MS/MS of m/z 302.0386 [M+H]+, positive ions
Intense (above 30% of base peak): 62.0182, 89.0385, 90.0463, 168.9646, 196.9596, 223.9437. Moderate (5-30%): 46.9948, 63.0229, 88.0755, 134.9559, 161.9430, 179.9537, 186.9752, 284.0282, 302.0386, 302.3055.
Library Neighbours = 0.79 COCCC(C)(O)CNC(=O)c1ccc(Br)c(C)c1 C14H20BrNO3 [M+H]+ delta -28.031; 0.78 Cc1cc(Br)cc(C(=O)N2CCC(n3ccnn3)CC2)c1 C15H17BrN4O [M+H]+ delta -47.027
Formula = C12H16BrNO3
Smiles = Cc1ccc(Br)cc1C(=O)N(C)CC(O)CO
Instrument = Orbitrap ID-X, MSn scans merged into one pseudo-MS2
Collision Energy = NCE 20/30/40/60 merged
